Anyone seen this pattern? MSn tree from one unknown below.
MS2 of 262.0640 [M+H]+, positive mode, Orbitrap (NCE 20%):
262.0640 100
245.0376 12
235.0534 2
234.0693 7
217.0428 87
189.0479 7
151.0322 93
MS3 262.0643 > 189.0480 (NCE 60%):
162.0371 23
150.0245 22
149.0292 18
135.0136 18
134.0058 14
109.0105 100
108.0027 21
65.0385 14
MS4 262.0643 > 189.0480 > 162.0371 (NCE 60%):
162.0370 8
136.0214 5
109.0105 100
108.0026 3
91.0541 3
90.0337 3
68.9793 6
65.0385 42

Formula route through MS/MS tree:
C12H12N3O2S+ -(C2H3NO2)-> C10H9N2S+ -(CHN)-> C9H8NS+
FORMULA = C12H11N3O2S
SMILES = O=C1CCC(Nc2nc3ccccc3s2)C(=O)N1
